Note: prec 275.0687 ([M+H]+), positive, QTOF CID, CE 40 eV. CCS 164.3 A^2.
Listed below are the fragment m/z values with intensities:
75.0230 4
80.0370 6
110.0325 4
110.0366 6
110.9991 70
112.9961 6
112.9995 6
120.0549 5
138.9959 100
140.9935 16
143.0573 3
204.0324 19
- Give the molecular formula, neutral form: C13H11ClN4O
- Suggested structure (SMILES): N#CCCn1ccc(NC(=O)c2ccc(Cl)cc2)n1
